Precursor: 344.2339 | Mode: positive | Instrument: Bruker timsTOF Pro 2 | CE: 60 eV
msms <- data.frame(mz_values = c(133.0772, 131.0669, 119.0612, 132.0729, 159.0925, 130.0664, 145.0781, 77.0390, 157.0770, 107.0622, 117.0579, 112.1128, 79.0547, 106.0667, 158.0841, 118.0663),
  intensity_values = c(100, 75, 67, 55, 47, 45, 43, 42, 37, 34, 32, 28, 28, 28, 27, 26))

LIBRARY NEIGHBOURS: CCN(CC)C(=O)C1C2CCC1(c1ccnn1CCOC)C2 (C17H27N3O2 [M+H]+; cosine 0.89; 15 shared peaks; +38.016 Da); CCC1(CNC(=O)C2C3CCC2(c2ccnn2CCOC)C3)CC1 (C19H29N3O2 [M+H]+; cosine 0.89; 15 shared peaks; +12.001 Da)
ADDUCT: [M+H]+
CANDIDATE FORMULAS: C13H29N9S (-0.1 ppm), C20H29N3O2 (+1.9 ppm), C19H34ClNO2 (-3.4 ppm), C15H27F2N7 (-8.7 ppm), C17H30F5N (-9.4 ppm); 21 CHNOPSFCl formulas within 10 ppm
FORMULA: C20H29N3O2
FRAGMENTS: 159.0925 C10H11N2+, 133.0772 C8H9N2+, 119.0612 C7H7N2+
GROUPS: amide; methoxy; piperidine; pyrazole
SMILES: c1(C23CCC(C2)C3C(=O)N2CCC3(CC2)CC3)ccnn1CCOC
